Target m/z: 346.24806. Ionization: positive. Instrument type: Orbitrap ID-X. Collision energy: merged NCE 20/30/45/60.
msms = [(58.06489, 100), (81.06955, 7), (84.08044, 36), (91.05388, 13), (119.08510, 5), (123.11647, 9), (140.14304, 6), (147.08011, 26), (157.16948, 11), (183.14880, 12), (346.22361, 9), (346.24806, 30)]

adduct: [M+H]+
neutral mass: 345.2416
formula: C20H31N3O2
smiles: CC1(C)CC(NC(=O)NC2CCCOc3ccccc32)CC(C)(C)N1
